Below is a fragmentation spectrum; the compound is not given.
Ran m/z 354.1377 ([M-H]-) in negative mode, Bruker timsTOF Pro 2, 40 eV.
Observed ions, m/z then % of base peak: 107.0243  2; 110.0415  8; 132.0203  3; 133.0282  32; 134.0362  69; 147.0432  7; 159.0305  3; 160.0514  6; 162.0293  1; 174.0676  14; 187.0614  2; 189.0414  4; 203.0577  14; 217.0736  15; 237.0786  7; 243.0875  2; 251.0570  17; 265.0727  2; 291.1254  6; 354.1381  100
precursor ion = C18H17FN5O2-
formula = C18H18FN5O2
rdbe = 12
groups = amide, aniline nitrogen, benzene ring, pyridine, piperazine, imidazole, aryl fluoride
smiles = c1(=O)[nH]c2ccc(C(=O)N3CCN(c4ccccc4F)C(C)C3)nc2[nH]1
